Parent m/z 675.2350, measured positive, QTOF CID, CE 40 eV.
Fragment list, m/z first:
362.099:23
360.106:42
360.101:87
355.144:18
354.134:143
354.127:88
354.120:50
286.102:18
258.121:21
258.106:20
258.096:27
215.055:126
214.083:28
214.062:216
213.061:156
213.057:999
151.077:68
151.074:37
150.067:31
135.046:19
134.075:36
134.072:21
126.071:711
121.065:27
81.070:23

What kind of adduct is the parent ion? [2M+H]+. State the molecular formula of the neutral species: C17H20FNO3S. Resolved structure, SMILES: COc1cc(C(C)Nc2cc(C)ccc2F)ccc1S(C)(=O)=O.
